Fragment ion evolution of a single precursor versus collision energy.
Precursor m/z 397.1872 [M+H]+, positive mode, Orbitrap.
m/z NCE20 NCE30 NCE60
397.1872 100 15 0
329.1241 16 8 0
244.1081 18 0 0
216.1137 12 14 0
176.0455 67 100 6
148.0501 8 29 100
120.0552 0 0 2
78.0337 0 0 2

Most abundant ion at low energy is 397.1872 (C21H25N4O4+); at high energy it is 148.0501 (C7H6N3O+).
fragments: 329.1241 C16H17N4O4+, 244.1081 C13H14N3O2+, 216.1137 C12H14N3O+, 176.0455 C8H6N3O2+, 148.0501 C7H6N3O+
formula: C21H24N4O4
smiles: COc1ccc(OC)c(NC(=O)Cn2c(=O)n(C3CCCC3)c3ncccc32)c1
name: 2-{3-CYCLOPENTYL-2-OXO-1H,2H,3H-IMIDAZO[4,5-B]PYRIDIN-1-YL}-N-(2,5-DIMETHOXYPHENYL)ACETAMIDE
